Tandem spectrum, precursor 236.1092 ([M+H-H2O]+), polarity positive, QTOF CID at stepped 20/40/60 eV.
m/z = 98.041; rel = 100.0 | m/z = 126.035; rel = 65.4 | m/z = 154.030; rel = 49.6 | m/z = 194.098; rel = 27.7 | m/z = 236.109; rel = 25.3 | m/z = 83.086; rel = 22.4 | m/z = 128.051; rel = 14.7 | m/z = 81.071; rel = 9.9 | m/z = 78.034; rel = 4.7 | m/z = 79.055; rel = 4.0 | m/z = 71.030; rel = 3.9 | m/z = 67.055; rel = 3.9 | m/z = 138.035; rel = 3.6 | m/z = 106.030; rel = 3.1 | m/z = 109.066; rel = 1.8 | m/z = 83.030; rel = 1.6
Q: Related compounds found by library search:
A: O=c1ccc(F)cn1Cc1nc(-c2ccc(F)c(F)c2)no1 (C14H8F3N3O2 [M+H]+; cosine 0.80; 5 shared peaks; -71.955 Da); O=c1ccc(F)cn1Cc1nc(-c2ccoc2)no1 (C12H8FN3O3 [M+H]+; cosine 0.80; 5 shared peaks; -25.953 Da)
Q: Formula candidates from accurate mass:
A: C13H16FNO3 (+4.2 ppm), C10H21Cl2N3 (+4.9 ppm), C9H15N7S (+6.0 ppm), C8H17ClFN5O (+7.6 ppm), C10H20FNO3S (-9.1 ppm); 14 CHNOPSFCl formulas within 10 ppm
Q: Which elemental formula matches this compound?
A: C13H16FNO3
Q: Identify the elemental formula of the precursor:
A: C13H15FNO2+
Q: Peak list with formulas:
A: 154.030 C7H5FNO2+, 126.035 C6H5FNO+, 98.041 C5H5FN+
Q: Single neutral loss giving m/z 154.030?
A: C6H10
Q: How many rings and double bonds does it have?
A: 6
Q: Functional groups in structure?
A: amide; phenol; alcohol; benzene ring; aryl fluoride
Q: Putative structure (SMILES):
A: C1CCC(O)(CC(=O)Nc2c(O)cccc2F)C1
